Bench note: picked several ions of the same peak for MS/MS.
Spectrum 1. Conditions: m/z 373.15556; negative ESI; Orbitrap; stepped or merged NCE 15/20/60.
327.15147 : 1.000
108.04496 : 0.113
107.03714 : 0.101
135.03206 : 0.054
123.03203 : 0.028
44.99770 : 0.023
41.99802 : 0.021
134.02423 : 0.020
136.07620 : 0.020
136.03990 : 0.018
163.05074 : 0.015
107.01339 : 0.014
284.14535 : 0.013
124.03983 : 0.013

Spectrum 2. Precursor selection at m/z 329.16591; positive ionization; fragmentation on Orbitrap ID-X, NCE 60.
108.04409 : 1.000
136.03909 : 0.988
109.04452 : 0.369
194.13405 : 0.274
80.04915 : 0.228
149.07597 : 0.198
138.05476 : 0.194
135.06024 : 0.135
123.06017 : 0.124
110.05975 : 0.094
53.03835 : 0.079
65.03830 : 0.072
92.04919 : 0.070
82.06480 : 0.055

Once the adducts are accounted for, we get 328.1574 from 373.15556 as [M+HCOO]-, 328.1586 from 329.16591 as [M+H]+.
FORMULA: C19H21FN2O2
FRAGMENTS: from the [M+HCOO]- precursor, 327.15147 C19H20FN2O2-, 135.03206 C7H5NO2-, 108.04496 C6H6NO-, 107.03714 C6H5NO-
SMILES: Cc1cc(=O)[nH]cc1C(=O)N1CCCC(c2ccc(F)cc2)CC1
